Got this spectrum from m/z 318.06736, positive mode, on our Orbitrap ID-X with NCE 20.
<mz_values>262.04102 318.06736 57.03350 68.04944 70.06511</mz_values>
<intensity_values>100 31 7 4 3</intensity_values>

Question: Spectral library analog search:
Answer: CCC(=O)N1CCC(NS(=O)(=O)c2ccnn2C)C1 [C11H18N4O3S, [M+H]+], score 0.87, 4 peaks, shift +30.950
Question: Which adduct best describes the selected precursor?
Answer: [M+H]+
Question: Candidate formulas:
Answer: C12H16ClN3O3S (0.0 ppm), C20H12ClNO (-2.1 ppm), C7H11ClF3N7O2 (-4.4 ppm); 34 CHNOPSFCl formulas within 5 ppm
Question: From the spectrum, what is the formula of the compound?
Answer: C12H16ClN3O3S
Question: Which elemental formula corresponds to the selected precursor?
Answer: C12H17ClN3O3S+
Question: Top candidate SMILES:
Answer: CCC(=O)N1CCC(NS(=O)(=O)c2cncc(Cl)c2)C1
